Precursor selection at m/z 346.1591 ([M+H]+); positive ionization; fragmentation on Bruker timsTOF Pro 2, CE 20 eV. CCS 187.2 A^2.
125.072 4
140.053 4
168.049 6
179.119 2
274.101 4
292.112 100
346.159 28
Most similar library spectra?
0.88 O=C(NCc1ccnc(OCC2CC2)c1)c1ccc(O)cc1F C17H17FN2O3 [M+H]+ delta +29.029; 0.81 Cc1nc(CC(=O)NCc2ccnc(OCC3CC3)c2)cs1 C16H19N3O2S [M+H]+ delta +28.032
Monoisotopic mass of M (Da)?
345.1511
What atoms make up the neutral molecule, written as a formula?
C18H23N3O2S
The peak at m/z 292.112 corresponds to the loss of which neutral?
C4H6
What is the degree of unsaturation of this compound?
9
Annotation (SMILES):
CC(C)c1nc(CC(=O)NCc2ccnc(OCC3CC3)c2)cs1
